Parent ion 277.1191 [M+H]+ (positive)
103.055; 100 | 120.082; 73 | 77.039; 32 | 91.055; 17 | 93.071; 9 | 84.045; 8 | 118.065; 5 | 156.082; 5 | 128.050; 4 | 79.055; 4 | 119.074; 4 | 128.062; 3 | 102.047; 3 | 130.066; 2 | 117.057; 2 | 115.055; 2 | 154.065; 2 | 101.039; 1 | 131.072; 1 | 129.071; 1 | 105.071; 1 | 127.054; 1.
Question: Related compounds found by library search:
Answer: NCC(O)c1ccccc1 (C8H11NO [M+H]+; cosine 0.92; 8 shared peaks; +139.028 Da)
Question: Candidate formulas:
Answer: C7H13F5N6 (-1.3 ppm), C15H12N6 (-1.9 ppm), C14H16N2O4 (+3.0 ppm), C12H13FN6O (-6.0 ppm), C13H19F2O2P (+10.0 ppm); 25 CHNOPSFCl formulas within 10 ppm
Question: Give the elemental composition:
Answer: C14H16N2O4
Question: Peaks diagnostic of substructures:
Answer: 120.082 = phenylalanine immonium, 91.055 = benzyl/tropylium, 77.039 = phenyl
Question: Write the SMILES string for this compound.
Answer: O=C1CC(C(=O)NC(Cc2ccccc2)C(=O)O)CN1
Question: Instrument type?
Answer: Bruker timsTOF Pro 2
Question: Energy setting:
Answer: 60 eV
Question: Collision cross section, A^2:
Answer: 163.4
